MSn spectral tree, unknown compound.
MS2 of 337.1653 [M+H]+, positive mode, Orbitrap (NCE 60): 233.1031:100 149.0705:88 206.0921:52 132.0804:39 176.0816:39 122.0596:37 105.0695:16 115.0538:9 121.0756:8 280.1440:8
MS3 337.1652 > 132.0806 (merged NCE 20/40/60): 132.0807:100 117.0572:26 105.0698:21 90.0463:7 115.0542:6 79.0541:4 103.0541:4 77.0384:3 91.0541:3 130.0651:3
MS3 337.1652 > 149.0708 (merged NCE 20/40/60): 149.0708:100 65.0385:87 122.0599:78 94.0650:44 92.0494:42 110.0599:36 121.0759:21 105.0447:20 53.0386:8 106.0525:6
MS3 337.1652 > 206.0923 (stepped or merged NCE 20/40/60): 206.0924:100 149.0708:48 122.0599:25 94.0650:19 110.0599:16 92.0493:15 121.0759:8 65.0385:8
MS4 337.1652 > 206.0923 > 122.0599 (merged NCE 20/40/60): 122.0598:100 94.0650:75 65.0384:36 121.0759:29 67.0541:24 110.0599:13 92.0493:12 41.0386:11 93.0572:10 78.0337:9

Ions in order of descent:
C19H21N4O2+ -(C10H11N3O2)-> C9H10N+
C19H21N4O2+ -(C9H9N)-> C10H12N3O2+
Q: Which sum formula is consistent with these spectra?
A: C19H20N4O2
Q: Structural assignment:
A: Cc1cnc2c(c1N1CCc3ccccc3C1)c(=O)n(C)c(=O)n2C
